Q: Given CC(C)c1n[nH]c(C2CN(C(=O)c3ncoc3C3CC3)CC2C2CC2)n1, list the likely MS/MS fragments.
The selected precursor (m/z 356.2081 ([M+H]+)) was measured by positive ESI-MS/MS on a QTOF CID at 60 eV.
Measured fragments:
dominant (over 30%): 80.0499 108.0456 136.0399
intermediate (5 to 30%): 78.0339 94.0294 112.0875 138.1029 150.1034 162.1029 176.1195 188.1186 192.1504
